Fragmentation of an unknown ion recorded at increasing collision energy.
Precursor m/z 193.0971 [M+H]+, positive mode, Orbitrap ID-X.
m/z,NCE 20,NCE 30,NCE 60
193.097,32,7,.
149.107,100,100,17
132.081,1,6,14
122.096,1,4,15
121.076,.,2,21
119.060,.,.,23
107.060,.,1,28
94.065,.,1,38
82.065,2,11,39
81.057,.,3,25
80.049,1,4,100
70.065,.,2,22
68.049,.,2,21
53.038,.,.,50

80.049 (C5H6N+) becomes the base peak at high energy, while 149.107 (C9H13N2+) holds that role at low energy.
1. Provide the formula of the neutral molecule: C10H12N2O2
2. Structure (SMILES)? O=C(O)c1ccncc1N1CCCC1
